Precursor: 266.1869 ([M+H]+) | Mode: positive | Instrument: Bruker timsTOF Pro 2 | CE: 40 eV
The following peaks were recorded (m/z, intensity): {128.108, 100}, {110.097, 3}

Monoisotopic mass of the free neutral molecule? 265.1790. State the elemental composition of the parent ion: C14H24N3O2+. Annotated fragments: 128.108 C7H14NO+. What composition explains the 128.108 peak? C7H14NO+. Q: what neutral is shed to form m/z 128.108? C7H10N2O. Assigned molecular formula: C14H23N3O2. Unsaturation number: 5. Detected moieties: alcohol; tertiary amine; piperidine. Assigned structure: OCC1CCCN(Cc2nc(C3CCCC3)no2)C1. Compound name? {1-[(3-cyclopentyl-1,2,4-oxadiazol-5-yl)methyl]piperidin-3-yl}methanol.
